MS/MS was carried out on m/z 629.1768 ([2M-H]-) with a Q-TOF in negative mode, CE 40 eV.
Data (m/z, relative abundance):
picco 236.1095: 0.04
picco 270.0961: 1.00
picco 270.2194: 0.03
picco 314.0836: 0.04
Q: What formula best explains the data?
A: C17H17NO3S
Q: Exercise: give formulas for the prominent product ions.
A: 270.0961 C16H16NOS-
Q: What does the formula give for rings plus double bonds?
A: 10
Q: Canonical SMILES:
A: O=C(c1ccsc1)N1CCC(C(=O)O)(c2ccccc2)CC1
